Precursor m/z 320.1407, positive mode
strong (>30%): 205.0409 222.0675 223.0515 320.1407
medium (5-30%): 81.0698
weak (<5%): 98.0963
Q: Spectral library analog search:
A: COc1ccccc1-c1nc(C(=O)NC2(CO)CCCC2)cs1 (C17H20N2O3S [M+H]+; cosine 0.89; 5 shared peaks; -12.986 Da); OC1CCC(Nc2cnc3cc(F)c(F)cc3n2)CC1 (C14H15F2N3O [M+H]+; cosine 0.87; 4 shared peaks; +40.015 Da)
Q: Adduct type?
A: [M+H]+
Q: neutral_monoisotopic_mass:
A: 319.1332
Q: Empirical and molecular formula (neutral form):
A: C16H18FN3O3
Q: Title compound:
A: 1-(2-fluorophenyl)-4-hydroxy-N-[(1r,4r)-4-hydroxycyclohexyl]-1H-pyrazole-3-carboxamide
Q: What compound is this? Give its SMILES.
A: O=C(NC1CCC(O)CC1)c1nn(-c2ccccc2F)cc1O
Q: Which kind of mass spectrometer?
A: Orbitrap ID-X
Q: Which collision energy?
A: NCE 20%
